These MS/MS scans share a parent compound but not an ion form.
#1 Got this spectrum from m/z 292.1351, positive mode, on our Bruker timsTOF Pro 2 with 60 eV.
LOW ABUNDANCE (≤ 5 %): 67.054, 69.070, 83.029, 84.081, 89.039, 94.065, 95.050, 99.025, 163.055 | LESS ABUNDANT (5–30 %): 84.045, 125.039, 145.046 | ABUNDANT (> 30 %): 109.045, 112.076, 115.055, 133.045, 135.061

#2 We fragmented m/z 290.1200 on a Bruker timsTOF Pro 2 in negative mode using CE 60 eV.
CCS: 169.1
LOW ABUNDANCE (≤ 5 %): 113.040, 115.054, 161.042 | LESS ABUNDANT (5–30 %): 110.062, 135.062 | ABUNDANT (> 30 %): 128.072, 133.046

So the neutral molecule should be 291.1278 from 292.1351 as [M+H]+; 291.1273 from 290.1200 as [M-H]-.
FORMULA	C16H18FNO3
FRAGMENTS	from the [M+H]+ precursor, 145.046 C10H6F+; 135.061 C9H8F+; 133.045 C9H6F+; 112.076 C6H10NO+; 109.045 C7H6F+
SMILES	O=C(CC=Cc1ccc(F)cc1)NC1CCC(C(=O)O)C1
